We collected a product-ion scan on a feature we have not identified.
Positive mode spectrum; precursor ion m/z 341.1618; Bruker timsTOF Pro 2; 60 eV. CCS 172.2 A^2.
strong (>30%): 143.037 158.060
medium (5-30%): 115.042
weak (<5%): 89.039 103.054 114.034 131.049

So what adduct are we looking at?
[M+H]+
What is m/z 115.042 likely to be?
C8H5N+
Proposed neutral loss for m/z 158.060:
C8H13N3O2
Composition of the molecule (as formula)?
C18H20N4O3
Write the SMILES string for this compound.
COc1nc(C(=O)N2CCC3C(C2)NC(=O)N3C)cc2ccccc12
Identified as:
(3aR,7aS)-5-(1-methoxyisoquinoline-3-carbonyl)-1-methyl-octahydro-1H-imidazo[4,5-c]pyridin-2-one
